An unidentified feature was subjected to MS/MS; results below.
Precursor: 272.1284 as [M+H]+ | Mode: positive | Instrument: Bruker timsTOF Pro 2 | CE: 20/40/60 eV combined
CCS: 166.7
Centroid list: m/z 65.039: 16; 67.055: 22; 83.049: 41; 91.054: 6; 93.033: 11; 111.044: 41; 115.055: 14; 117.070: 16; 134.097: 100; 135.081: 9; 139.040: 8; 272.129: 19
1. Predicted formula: C16H17NO3
2. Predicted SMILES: O=C(O)C12CC(C(=O)NC3(c4ccccc4)CC3)(C1)C2
